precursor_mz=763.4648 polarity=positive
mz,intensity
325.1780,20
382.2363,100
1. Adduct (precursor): [2M+H]+
2. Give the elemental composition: C20H27N7O
3. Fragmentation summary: 382.2363 C20H28N7O+; 325.1780 C17H21N6O+
4. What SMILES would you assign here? CN1CCN(c2cc(C(=O)N3CCCC(c4ccnc(N)n4)C3)ccn2)CC1
5. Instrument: Bruker timsTOF Pro 2
6. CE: stepped 20/40/60 eV
7. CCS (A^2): 264.9
